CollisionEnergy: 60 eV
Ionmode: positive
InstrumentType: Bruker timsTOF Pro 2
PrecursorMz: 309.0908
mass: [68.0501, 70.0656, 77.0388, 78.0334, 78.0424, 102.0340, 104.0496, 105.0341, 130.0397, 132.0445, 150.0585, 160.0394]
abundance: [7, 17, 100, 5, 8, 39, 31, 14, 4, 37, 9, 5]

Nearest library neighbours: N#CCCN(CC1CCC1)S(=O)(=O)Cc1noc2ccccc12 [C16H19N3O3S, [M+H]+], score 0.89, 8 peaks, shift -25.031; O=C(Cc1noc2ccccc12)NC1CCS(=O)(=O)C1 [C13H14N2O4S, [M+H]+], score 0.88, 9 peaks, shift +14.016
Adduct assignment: [M+H]+
Which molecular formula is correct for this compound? C14H16N2O4S
Informative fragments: 77.0388 = phenyl; 70.0656 = pyrrolinium (proline/pyrrolidine immonium)
Which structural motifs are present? amide, sulfone, benzene ring, pyrrolidine
Molecular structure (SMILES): CS(=O)(=O)C1CCN(C(=O)Cc2noc3ccccc23)C1
Compound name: 2-(1,2-benzoxazol-3-yl)-1-(3-methanesulfonylpyrrolidin-1-yl)ethan-1-one
